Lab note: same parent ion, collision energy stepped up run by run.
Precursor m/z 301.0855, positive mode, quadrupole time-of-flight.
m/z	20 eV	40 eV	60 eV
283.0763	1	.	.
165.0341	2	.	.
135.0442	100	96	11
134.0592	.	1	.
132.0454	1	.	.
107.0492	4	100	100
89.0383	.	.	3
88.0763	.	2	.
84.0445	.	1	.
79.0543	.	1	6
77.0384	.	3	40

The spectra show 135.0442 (C8H7O2+) as the strongest signal at low energy, with 107.0492 (C7H7O+) taking its place at high energy.
1. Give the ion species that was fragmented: [M+H]+
2. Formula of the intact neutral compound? C12H16N2O5S
3. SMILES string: O=C(O)c1ccc(CNS(=O)(=O)N2CCOCC2)cc1
4. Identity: 4-{[(morpholine-4-sulfonyl)amino]methyl}benzoic acid
